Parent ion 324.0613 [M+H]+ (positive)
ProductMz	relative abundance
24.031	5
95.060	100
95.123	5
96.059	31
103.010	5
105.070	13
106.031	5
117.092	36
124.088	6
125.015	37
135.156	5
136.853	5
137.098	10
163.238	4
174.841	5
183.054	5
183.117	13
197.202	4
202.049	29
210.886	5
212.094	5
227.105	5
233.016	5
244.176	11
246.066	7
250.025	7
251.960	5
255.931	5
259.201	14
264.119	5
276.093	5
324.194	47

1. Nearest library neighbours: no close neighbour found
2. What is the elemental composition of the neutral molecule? C13H13ClF3NO3
3. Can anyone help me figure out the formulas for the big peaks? 250.025 C10H8ClF3NO+; 125.015 C7H6Cl+
4. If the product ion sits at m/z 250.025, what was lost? C3H6O2
5. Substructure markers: 125.015 = chlorobenzyl
6. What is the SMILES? CCOC(=O)C(NC(=O)CC(F)(F)F)c1ccc(Cl)cc1
7. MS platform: Bruker timsTOF Pro 2
8. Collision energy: 20/40/60 eV combined
9. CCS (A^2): 176.3
